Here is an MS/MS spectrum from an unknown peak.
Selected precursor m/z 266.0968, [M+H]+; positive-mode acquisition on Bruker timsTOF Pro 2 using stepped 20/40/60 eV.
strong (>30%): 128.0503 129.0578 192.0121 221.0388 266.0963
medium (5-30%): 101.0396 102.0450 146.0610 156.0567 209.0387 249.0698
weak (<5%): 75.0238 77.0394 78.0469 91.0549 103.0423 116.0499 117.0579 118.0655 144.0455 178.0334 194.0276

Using [M+H]+, the arithmetic 266.0968 - 1.0073 gives 265.0895 Da for M.
10 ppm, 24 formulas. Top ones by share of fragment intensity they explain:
C7H10F3N7O -1.4 ppm, 90%
C10H9F2N7 +2.9 ppm, 80%
C12H15N3O2S +3.9 ppm, 96%
C14H16ClNO2 +9.7 ppm, 83%
With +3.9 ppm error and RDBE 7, C12H15N3O2S fits the fragments better than the alternatives.
Subformula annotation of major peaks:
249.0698 C12H13N2O2S+, loss of ammonia (H3N)
221.0388 C10H9N2O2S+, loss of C2H7N
209.0387 C9H9N2O2S+, loss of C3H7N
194.0276 C9H8NO2S+, loss of C3H8N2
192.0121 C9H6NO2S+, loss of C3H10N2
129.0578 C9H7N+, loss of C3H9N2O2S
128.0503 C9H6N+, loss of C3H10N2O2S
The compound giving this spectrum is N-(3-aminopropyl)isoquinoline-5-sulfonamide, C12H15N3O2S, SMILES NCCCNS(=O)(=O)c1cccc2cnccc12.
